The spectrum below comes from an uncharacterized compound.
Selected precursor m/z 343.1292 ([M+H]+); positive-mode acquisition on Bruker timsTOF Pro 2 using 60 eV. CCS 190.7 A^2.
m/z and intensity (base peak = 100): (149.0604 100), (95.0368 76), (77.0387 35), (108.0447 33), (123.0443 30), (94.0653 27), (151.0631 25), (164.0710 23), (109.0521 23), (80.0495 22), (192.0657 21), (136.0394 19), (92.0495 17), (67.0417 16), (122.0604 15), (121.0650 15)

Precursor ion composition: C18H19N2O5+. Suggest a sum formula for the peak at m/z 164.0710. C9H10NO2+. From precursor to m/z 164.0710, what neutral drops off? C9H9NO3. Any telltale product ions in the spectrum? 77.0387 = phenyl. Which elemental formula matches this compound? C18H18N2O5. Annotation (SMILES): CC(=O)Nc1ccc(OCC(=O)Nc2ccc3c(c2)OCCO3)cc1.
